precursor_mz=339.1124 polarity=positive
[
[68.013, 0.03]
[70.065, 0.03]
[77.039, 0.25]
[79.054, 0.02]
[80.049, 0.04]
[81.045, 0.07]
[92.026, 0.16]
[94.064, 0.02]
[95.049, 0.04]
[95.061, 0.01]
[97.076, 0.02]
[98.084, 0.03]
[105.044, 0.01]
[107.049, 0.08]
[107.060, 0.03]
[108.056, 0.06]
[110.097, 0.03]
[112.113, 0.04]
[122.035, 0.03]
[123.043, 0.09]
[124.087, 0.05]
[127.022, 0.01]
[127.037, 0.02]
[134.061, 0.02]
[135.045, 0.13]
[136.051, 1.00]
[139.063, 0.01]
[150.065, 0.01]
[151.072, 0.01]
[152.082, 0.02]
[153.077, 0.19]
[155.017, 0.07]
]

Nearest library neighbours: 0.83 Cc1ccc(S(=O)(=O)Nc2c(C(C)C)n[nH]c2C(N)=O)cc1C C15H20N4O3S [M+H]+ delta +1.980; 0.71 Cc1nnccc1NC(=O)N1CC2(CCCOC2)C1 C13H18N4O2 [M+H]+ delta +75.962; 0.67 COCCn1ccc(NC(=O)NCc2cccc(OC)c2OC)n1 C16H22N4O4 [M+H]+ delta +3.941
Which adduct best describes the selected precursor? [M+H]+
Based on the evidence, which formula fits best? C14H18N4O4S
What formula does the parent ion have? C14H19N4O4S+
Fragment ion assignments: 153.077 C6H9N4O+, 136.051 C6H6N3O+, 107.049 C7H7O+, 92.026 C4H2N3+, 77.039 C6H5+
What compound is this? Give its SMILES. COc1ccc(S(=O)(=O)Nc2c(C(C)C)n[nH]c2C(N)=O)cc1
Instrument: Bruker timsTOF Pro 2
Collision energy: 60 eV
Collision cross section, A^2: 171.9
